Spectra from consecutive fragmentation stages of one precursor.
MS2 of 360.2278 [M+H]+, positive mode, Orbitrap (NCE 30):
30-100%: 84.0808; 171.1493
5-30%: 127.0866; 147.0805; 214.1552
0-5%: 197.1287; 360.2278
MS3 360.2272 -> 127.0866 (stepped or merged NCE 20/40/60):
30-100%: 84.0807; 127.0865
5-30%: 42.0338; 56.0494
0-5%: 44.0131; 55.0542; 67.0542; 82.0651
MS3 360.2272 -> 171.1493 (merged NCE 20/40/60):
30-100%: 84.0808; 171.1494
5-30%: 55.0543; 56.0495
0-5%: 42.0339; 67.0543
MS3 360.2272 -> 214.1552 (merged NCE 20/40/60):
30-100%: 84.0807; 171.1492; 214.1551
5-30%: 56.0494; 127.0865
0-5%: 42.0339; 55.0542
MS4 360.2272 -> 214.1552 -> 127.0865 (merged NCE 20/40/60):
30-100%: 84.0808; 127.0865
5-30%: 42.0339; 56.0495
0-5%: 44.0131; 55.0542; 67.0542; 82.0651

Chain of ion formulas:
C20H30N3O3+ -(C14H19NO2)-> C6H11N2O+
C20H30N3O3+ -(C11H11NO2)-> C9H19N2O+
C20H30N3O3+ -(C10H10O)-> C10H20N3O2+ -(C4H9NO)-> C6H11N2O+
Formula	C20H29N3O3
Smiles	COc1cccc2c1CCC2NC(=O)N1CCCC1CN1CCOCC1
